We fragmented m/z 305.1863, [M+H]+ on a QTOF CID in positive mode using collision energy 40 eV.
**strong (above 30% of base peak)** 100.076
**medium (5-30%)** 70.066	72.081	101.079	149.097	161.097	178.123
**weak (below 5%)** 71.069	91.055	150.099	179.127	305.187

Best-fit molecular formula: C17H24N2O3. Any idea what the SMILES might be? COc1ccc2c(c1)CCN(C(=O)C1CN(C)CCO1)CC2.
